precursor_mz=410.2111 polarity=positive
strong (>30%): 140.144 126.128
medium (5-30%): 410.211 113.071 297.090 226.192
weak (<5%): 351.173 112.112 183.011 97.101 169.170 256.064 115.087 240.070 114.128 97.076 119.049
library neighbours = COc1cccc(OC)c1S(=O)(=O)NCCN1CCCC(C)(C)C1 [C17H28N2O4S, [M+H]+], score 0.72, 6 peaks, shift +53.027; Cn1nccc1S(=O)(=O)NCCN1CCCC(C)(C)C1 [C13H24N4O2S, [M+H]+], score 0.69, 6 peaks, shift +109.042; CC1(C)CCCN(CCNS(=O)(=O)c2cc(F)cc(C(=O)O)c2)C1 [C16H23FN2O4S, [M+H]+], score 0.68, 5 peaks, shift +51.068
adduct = [M+H]+
candidate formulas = C20H31N3O4S (+0.7 ppm), C17H32FN3O5S (-2.1 ppm), C15H26F3N7O3 (-2.7 ppm), C25H31NO2S (-9.1 ppm), C16H33FN5O2PS (-9.4 ppm); 83 CHNOPSFCl formulas within 10 ppm
formula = C20H31N3O4S
smiles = CNC(=O)CN(CCN1CCCC(C)(C)C1)S(=O)(=O)c1cccc2c1OCC2
instrument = Bruker timsTOF Pro 2
collision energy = 40 eV
ccs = 194.3
